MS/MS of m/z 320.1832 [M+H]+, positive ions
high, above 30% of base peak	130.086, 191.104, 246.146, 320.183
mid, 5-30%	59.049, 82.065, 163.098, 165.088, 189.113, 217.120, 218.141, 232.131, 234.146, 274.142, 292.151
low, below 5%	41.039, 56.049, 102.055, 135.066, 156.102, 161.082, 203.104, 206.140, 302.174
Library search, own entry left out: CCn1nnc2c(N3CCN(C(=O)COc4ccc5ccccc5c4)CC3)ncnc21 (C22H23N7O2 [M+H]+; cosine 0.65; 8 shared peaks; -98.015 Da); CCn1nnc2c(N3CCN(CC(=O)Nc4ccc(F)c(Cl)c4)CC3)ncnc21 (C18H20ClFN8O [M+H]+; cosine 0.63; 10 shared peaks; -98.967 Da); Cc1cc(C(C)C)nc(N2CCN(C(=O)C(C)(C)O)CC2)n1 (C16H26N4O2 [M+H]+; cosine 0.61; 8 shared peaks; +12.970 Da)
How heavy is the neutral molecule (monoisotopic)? 319.1757
Formulas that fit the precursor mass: C14H21N7O2 (+0.8 ppm), C14H29N3OS2 (+2.3 ppm), C11H25ClF3N5 (+2.7 ppm), C11H22FN7O3 (-2.8 ppm); 13 CHNOPSFCl formulas within 5 ppm
Formula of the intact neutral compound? C14H21N7O2
MS2 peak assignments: 246.146 C11H16N7+; 234.146 C10H16N7+; 232.131 C10H14N7+; 217.120 C10H13N6+; 191.104 C8H11N6+; 130.086 C6H12NO2+; 82.065 C5H8N+; 59.049 C3H7O+
SMILES: CCOCC(=O)N1CCN(c2ncnc3c2nnn3CC)CC1
Instrument: Orbitrap ID-X
CE: 30% (normalized)
